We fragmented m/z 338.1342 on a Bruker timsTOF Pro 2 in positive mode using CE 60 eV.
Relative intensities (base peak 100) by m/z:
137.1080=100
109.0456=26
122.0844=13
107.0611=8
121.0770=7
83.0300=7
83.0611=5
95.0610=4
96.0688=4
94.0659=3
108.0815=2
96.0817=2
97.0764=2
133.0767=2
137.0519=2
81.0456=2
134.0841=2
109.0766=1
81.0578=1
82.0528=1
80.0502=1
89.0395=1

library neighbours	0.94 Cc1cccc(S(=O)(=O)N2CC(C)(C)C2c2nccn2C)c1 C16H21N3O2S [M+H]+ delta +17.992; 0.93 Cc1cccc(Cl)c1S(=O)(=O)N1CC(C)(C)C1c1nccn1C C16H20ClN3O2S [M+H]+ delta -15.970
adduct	[M+H]+
formula	C16H20FN3O2S
diagnostic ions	109.0456 = fluorobenzyl
smiles	Cc1cccc(F)c1S(=O)(=O)N1CC(C)(C)C1c1nccn1C
